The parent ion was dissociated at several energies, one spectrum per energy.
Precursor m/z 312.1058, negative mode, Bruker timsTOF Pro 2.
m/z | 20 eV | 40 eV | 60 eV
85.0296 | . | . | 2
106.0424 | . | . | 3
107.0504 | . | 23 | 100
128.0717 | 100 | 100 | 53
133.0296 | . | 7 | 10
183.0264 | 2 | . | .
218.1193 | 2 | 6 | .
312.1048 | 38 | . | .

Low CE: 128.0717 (C6H10NO2-) most intense. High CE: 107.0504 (C7H7O-) most intense.
{"adduct": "[M-H]-", "formula": "C15H17F2NO4", "smiles": "CC1(C(=O)O)CCN(C(=O)Cc2ccccc2OC(F)F)C1"}
